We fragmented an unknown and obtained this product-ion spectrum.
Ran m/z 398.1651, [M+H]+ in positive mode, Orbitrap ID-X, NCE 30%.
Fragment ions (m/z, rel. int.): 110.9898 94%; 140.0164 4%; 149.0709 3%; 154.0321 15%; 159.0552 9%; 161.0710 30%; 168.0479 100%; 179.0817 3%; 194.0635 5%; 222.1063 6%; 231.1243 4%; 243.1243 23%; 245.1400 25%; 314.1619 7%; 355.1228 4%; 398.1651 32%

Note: [M+H]+ assumed; M = 398.1651 - 1.0073 = 397.1578 Da.
Taking C20H23N5O2S from the 55 candidates at 5 ppm (+1.5 ppm error, RDBE 12).
Fragments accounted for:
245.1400 C13H17N4O+, loss of C7H7NOS
243.1243 C13H15N4O+, loss of C7H9NOS
168.0479 C8H10NOS+, loss of C12H14N4O
154.0321 C7H8NOS+, loss of C13H16N4O
110.9898 C5H3OS+, loss of C15H21N5O
Candidate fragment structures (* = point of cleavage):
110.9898 *C(=O)c1cccs1
Which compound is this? 1-[3-(3-PROPYL-1,2,4-OXADIAZOL-5-YL)PYRIDIN-2-YL]-4-(THIOPHENE-2-CARBONYL)-1,4-DIAZEPANE, C20H23N5O2S, SMILES CCCc1noc(-c2cccnc2N2CCCN(C(=O)c3cccs3)CC2)n1.
